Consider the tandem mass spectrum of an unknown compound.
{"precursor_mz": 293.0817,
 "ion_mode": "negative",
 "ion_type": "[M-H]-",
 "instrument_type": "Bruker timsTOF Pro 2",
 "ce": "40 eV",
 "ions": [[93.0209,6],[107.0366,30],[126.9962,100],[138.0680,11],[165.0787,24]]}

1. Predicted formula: C13H15ClN4O2
2. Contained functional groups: amide; benzene ring; aryl chloride
3. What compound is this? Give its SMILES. CCC(CNC(=O)c1c[nH]nn1)Oc1ccccc1Cl
